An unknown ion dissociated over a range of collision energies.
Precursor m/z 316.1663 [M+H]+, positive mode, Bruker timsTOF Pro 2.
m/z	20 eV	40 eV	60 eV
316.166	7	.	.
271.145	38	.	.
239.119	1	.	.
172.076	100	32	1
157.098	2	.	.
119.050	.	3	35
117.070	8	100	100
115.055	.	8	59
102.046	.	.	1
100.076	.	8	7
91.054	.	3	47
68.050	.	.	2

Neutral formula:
C17H21N3O3
Structure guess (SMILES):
COC1CC(C(N)=O)N(Cc2ncc(-c3ccc(C)cc3)o2)C1
